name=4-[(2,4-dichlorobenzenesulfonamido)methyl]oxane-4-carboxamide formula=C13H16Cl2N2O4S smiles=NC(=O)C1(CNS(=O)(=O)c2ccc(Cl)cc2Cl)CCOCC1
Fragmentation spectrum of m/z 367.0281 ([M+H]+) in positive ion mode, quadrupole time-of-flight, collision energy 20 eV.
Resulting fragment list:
intense (over 30%): 291.997 [C11H12Cl2NO2S+],322.007 [C12H14Cl2NO3S+] | moderate (5 to 30%): 97.065 [C6H9O+],113.084 [C6H11NO+],350.002 [C13H14Cl2NO4S+],367.029 [C13H17Cl2N2O4S+] | faint (up to 5%): 237.950 [C7H6Cl2NO2S+]
CCS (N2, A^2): 178.4
